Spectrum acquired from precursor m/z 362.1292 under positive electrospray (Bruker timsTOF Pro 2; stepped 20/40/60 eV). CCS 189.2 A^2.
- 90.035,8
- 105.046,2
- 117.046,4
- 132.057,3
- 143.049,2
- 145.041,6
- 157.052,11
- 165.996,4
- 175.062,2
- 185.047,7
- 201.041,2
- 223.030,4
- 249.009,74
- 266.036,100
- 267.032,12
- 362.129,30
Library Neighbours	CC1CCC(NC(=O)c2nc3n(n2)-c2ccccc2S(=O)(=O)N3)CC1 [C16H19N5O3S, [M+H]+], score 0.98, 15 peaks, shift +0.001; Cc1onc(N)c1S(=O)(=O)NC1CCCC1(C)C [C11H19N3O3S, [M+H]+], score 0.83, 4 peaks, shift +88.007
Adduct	[M+H]+
Formula	C16H19N5O3S
Smiles	C1CCCCC(NC(=O)c2nc3n(n2)-c2ccccc2S(=O)(=O)N3)C1
